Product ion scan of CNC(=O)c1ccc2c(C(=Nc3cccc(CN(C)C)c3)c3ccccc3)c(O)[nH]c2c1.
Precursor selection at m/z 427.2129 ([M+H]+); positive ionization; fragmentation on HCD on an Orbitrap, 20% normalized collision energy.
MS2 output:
mz,intensity,formula
297.138,3,C21H17N2+
325.133,12,C22H17N2O+
370.191,2,C24H24N3O+
382.155,100,C24H20N3O2+
396.170,7,C25H22N3O2+
427.213,64,C26H27N4O2+
